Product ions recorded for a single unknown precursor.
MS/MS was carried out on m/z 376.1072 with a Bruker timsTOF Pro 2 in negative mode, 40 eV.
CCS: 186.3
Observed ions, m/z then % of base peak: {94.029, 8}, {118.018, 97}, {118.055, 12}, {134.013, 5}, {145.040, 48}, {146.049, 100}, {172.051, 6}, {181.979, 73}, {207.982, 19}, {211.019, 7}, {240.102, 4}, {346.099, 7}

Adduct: [M-H]-
Formula: C16H19N5O4S
Smiles: CCc1noc2ncc(S(=O)(=O)NC3CCOC3c3cnn(C)c3)cc12
